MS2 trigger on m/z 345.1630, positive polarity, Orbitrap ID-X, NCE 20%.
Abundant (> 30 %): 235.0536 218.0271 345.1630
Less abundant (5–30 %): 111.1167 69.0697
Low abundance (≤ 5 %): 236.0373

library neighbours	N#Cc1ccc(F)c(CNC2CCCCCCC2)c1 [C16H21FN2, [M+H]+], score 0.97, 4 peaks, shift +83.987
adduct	[M+H]+
candidate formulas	C19H24N2O2S (-0.4 ppm), C14H27F2O5P (-2.0 ppm), C12H27ClFN4O2P (+3.8 ppm), C10H24N4O9 (+4.1 ppm); 29 CHNOPSFCl formulas within 5 ppm
formula	C19H24N2O2S
smiles	CC1(C)CCCCC1NCc1csc(-c2cccc(C(=O)O)c2)n1
